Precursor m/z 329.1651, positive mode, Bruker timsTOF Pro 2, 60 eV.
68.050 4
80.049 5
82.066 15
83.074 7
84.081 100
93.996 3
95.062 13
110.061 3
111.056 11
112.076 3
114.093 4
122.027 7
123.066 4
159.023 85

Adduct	[M+H]+
Neutral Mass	328.1569
Formula	C14H24N4O3S
Fragments	95.062 C5H7N2+; 84.081 C5H10N+; 82.066 C5H8N+
Smiles	CCN(C)C(=O)C1CCCN(S(=O)(=O)c2c(C)n[nH]c2C)C1
Name	1-[(3,5-dimethyl-1H-pyrazol-4-yl)sulfonyl]-N-ethyl-N-methylpiperidine-3-carboxamide
